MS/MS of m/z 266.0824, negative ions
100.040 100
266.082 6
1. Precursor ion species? [M-H]-
2. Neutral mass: 267.0907
3. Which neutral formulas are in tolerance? C8H15ClFN5O2 (-0.6 ppm), C9H19ClN3O2P (-2.5 ppm), C10H19Cl2N3O (-3.1 ppm), C13H14FNO4 (-3.8 ppm), C9H18FN3OS2 (+8.0 ppm); 24 CHNOPSFCl formulas within 10 ppm
4. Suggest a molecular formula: C13H14FNO4
5. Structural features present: carboxylic acid, amide, methoxy, benzene ring, aryl fluoride
6. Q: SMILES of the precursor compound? COc1ccc(CC(=O)NC2(C(=O)O)CC2)cc1F
7. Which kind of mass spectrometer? Bruker timsTOF Pro 2
8. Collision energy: 20 eV
9. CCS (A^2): 172.2
